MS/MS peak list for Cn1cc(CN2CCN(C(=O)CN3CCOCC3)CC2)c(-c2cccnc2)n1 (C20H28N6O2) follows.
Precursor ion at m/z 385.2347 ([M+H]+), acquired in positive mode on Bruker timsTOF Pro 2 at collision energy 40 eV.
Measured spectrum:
{98.0601: 25 (C5H8NO+), 100.0759: 124 (C5H10NO+), 105.0451: 33 (C6H5N2+), 131.0607: 64 (C8H7N2+), 143.0607: 80 (C9H7N2+), 145.0764: 55 (C9H9N2+), 157.0637: 38, 172.0875: 999 (C10H10N3+)}
